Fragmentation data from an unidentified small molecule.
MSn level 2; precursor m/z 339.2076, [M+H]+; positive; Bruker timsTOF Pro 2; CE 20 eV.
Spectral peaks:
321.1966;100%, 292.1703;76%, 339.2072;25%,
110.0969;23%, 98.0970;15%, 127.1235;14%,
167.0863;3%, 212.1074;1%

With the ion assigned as [M+H]+, the free molecule has mass 339.2076 - 1.0073 = 338.2003.
Filtering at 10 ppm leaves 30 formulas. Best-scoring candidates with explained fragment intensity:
C13H28ClFN6O +1.8 ppm, 99%
C12H28FN6O2P +2.3 ppm, 100%
C21H26N2O2 +2.6 ppm, 100%
C11H24F2N8O2 +3.8 ppm, 100%
C13H30N4O4S +4.6 ppm, 99%
Rather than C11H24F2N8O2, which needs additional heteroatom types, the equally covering C21H26N2O2 is selected (+2.6 ppm, RDBE 10).
Formulas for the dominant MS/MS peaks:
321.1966 C21H25N2O+, loss of water (H2O)
292.1703 C20H22NO+, loss of CH5NO
127.1235 C7H15N2+, loss of C14H12O2
110.0969 C7H12N+, loss of C14H15NO2
98.0970 C6H12N+, loss of C15H15NO2
Product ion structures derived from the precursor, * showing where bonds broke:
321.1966 *C1(C(C)NC(=O)Cc2ccc(-c3ccccc3)cc2)CCNCC1
127.1235 *NC(C)C1(*)CCNCC1
110.0969 *C(C)C1(*)CCNCC1
Compound: CC(NC(=O)Cc1ccc(-c2ccccc2)cc1)C1(O)CCNCC1; Formula: C21H26N2O2
